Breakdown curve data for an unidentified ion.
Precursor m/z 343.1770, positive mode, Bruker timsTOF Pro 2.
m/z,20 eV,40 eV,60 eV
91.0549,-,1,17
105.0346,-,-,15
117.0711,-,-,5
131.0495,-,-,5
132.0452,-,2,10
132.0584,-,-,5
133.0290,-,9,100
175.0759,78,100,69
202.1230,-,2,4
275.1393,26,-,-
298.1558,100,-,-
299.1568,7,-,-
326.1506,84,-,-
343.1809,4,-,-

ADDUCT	[M+H]+
FORMULA	C18H22N4O3
SMILES	COc1ccc(CNC(=O)CNC(=O)C2CCc3[nH]ncc3C2)cc1
NAME	N-[(4-methoxyphenyl)methyl]-2-[(4,5,6,7-tetrahydro-1H-indazol-5-yl)formamido]acetamide
